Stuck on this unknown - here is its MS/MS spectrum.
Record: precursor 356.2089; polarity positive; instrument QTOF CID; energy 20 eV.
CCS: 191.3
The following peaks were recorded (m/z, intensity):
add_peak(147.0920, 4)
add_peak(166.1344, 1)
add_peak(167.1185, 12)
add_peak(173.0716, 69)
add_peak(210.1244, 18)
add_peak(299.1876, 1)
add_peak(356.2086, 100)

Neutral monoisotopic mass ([M+H]+): 356.2089 - 1.0073 = 355.2016 Da
Accurate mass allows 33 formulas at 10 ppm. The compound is C19H25N5O2 (+2.2 ppm, 10 rings plus double bonds).
Sub-formulas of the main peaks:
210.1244 C10H16N3O2+, loss of C9H10N2
173.0716 C10H9N2O+, loss of C9H17N3O
167.1185 C9H15N2O+, loss of C10H11N3O
147.0920 C9H11N2+, loss of C10H15N3O2
Matched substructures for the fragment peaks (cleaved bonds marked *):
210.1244 *C(=O)NC1(C)CCN(C2CCNC2=O)C1
173.0716 *C(=O)c1cnn2c(C)c(C)ccc12
167.1185 *C1(C)CCN(C2CCNC2=O)C1
147.0920 *c1cnn2c(C)c(C)ccc12
Compound: 6,7-dimethyl-N-{3-methyl-2'-oxo-[1,3'-bipyrrolidin]-3-yl}pyrazolo[1,5-a]pyridine-3-carboxamide. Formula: C19H25N5O2. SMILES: Cc1ccc2c(C(=O)NC3(C)CCN(C4CCNC4=O)C3)cnn2c1C.
Some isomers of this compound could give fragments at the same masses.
